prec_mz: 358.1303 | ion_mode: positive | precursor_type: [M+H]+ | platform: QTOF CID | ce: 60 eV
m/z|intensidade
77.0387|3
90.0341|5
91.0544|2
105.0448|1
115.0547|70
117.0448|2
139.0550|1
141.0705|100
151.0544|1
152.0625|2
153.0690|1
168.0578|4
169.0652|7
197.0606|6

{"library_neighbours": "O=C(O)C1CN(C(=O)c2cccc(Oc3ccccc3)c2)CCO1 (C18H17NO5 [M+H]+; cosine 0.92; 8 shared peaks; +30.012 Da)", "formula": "C20H15N5O2", "diagnostic_ions": "77.0387 = phenyl", "smiles": "O=C(Nc1cccc(-c2nnn[nH]2)c1)c1cccc(Oc2ccccc2)c1"}
